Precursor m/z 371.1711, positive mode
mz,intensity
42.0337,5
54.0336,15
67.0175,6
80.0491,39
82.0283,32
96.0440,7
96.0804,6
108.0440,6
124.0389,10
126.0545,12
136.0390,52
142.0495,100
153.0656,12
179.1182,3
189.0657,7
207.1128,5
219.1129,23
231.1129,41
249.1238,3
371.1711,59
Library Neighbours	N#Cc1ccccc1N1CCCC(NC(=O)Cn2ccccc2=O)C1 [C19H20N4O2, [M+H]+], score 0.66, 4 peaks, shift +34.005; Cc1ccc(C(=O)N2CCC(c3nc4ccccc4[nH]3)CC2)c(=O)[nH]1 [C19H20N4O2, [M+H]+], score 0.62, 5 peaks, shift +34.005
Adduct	[M+H]+
Candidate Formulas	C15H27FO9 (-0.2 ppm), C19H22N4O4 (-0.8 ppm), C15H26F3N2O3P (+1.4 ppm), C16H31FO4S2 (-2.6 ppm), C12H19F5N8 (-3.9 ppm); 37 CHNOPSFCl formulas within 5 ppm
Formula	C19H22N4O4
Precursor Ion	C19H23N4O4+
Rdbe	11
Smiles	Cc1nc(C(=O)N2CC3(CCN(C(=O)c4ccn(C)c(=O)c4)C3)C2)c(C)o1
Instrument	Orbitrap ID-X
Collision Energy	NCE 20/30/60 merged
